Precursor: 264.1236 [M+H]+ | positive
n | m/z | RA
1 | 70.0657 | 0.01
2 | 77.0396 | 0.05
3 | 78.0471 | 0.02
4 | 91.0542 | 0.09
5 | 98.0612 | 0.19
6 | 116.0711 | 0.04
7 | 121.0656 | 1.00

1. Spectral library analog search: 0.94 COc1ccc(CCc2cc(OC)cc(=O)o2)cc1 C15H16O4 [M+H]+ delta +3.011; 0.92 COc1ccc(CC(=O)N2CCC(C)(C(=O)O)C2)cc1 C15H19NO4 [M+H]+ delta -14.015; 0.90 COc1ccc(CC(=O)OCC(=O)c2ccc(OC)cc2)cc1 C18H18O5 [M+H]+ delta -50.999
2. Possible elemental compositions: C14H17NO4 (+2.1 ppm), C15H13N5 (-2.9 ppm), C12H19F2NOS (+3.0 ppm), C15H18FNS (+7.3 ppm), C5H16F3N7S (+8.8 ppm); 15 CHNOPSFCl formulas within 10 ppm
3. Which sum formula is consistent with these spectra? C14H17NO4
4. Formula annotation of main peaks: 121.0656 C8H9O+, 116.0711 C5H10NO2+, 98.0612 C5H8NO+, 91.0542 C7H7+, 77.0396 C6H5+
5. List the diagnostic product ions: 121.0656 = methoxybenzyl; 91.0542 = benzyl/tropylium; 77.0396 = phenyl
6. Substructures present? carboxylic acid; amide; methoxy; benzene ring; pyrrolidine
7. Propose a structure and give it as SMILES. COc1ccc(CC(=O)N2CCC(C(=O)O)C2)cc1
8. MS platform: Bruker timsTOF Pro 2
9. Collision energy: 40 eV
10. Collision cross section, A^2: 160.4
